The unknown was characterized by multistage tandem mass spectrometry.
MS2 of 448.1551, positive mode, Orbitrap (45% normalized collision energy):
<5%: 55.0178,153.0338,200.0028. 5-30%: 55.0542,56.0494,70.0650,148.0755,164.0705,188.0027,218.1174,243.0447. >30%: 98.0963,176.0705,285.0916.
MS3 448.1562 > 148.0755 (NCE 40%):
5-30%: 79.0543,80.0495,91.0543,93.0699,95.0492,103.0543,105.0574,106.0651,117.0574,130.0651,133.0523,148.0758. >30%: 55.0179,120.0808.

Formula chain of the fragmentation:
C23H28Cl2N3O2+ -(C14H18Cl2N2O)-> C9H10NO+
{"adduct": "[M+H]+", "formula": "C23H27Cl2N3O2", "smiles": "O=C1CCc2ccc(OCCCCN3CCN(c4cccc(Cl)c4Cl)CC3)cc2N1", "name": "Aripiprazole"}
